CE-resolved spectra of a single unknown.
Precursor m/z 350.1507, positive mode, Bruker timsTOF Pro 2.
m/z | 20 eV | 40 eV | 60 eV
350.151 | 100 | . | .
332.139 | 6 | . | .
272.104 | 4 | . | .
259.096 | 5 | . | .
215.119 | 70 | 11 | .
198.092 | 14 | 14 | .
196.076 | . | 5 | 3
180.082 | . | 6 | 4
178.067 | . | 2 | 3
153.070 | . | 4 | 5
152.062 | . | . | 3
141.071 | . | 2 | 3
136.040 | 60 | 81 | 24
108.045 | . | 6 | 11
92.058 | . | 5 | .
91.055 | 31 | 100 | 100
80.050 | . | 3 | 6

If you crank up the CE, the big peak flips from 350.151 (C20H20N3O3+) to 91.055 (C7H7+).
Question: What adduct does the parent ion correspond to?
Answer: [M+H]+
Question: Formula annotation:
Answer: C20H19N3O3
Question: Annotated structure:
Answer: Cc1ccc(C(=O)NCc2ccnc(OCc3ccccc3)c2)c(=O)[nH]1
